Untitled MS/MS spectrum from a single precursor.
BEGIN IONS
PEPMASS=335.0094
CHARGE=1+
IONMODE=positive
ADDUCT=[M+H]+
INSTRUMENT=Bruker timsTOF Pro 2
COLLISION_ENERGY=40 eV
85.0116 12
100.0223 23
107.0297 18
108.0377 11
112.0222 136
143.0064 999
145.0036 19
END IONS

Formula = C12H12ClFN2O2S2
Smiles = Cc1cnc(CNS(=O)(=O)Cc2cc(Cl)ccc2F)s1
